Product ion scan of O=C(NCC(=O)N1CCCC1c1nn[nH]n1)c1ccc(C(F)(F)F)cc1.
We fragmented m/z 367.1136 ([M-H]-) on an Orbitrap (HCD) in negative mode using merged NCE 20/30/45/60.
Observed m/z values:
Abundant [over 30%]: [138.0779, 145.0263, 184.0371, 228.0271, 367.1132]
Less abundant [5 to 30%]: [41.9980, 42.0093, 110.0718, 144.0250, 297.0850, 324.0956]
Low abundance [up to 5%]: [99.0192]
